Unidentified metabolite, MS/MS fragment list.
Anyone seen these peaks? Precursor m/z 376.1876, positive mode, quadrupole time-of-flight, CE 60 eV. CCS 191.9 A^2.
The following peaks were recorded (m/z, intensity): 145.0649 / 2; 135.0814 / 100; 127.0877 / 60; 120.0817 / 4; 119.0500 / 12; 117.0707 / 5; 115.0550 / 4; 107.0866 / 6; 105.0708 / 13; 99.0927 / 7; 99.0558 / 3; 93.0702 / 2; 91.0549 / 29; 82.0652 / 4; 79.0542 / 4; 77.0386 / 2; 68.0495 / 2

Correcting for [M+H]+, the parent compound comes out at 376.1876 - 1.0073 = 375.1803 Da.
Accurate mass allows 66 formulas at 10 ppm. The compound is C19H25N3O5 (+2.4 ppm, 9 rings plus double bonds).
Peak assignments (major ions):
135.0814 C9H11O+, loss of C10H15N3O4
127.0877 C6H11N2O+, loss of C13H15NO4
120.0817 C8H10N+, loss of C11H16N2O5
117.0707 C9H9+, loss of C10H17N3O5
115.0550 C9H7+, loss of C10H19N3O5
107.0866 C8H11+, loss of C11H15N3O5
105.0708 C8H9+, loss of C11H17N3O5
99.0927 C5H11N2+, loss of C14H15NO5
91.0549 C7H7+, loss of C12H19N3O5; benzyl/tropylium
Which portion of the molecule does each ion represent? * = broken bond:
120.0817 *NC(*)c1ccc(C)cc1
117.0707 *CC(*)c1ccc(C)cc1
115.0550 *CC(*)c1ccc(C)cc1
107.0866 *C(*)c1ccc(C)cc1
Confirmed: CCN1CCN(CC(=O)NC(CC(=O)OC)c2ccc(C)cc2)C(=O)C1=O (C19H25N3O5).
